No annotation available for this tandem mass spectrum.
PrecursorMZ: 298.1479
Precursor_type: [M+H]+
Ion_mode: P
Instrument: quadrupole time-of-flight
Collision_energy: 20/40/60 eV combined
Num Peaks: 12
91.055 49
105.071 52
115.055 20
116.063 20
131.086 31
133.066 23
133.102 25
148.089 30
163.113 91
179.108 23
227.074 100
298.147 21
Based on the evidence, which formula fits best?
C15H23NO3S
Which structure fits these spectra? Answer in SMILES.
COc1cc(C)c(S(=O)(=O)N2CCCC2)cc1C(C)C
